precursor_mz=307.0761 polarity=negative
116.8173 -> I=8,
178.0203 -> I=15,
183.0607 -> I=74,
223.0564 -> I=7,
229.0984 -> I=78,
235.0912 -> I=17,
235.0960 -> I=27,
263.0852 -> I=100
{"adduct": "[M-H]-", "neutral_mass": "308.0831", "candidate_formulas": "C14H22ClFS2 (-0.6 ppm), C14H16N2O4S (+1.0 ppm), C9H14ClF5N4 (+2.1 ppm), C15H12N6S (-3.4 ppm), C13H21ClO4S (-5.0 ppm); 64 CHNOPSFCl formulas within 10 ppm", "formula": "C14H16N2O4S", "precursor_ion": "C14H15N2O4S-", "fragments": "263.0852 C13H15N2O2S-; 235.0912 C12H15N2OS-; 183.0607 C8H11N2OS-", "neutral_losses": "CO2 (carbon dioxide) to 263.0852", "rdbe": "8", "smiles": "CC(C)(C)c1nc(C(=O)NCc2ccc(C(=O)O)o2)cs1", "instrument": "Bruker timsTOF Pro 2", "collision_energy": "20 eV", "ccs": "198.7"}
